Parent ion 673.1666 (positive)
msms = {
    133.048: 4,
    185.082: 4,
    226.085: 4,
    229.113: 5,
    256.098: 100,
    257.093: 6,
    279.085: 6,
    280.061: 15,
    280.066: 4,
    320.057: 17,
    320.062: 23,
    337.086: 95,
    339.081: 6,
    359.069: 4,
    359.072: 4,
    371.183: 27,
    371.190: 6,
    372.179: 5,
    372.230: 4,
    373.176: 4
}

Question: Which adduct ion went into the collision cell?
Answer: [2M+H]+
Question: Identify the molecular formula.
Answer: C15H16N2O5S
Question: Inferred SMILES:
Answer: COCC(=O)Nc1ccc(Oc2ccc(S(N)(=O)=O)cc2)cc1
Question: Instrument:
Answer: Bruker timsTOF Pro 2
Question: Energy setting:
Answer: 40 eV
Question: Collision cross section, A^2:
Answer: 257.2
